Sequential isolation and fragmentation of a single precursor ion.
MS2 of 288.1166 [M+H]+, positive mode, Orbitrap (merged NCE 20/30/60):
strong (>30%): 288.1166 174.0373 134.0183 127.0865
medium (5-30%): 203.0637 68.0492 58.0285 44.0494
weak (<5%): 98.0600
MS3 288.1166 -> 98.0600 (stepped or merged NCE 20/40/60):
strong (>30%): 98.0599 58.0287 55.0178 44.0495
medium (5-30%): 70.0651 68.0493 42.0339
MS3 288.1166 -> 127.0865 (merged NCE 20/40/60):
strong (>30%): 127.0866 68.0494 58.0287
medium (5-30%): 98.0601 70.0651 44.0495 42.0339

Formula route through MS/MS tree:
C15H18N3OS+ -(C10H10N2S)-> C5H8NO+
C15H18N3OS+ -(C9H7NS)-> C6H11N2O+
Anyone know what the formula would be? C15H17N3OS. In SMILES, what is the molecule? CNC(=O)C1CN(Cc2nc(-c3ccccc3)cs2)C1.
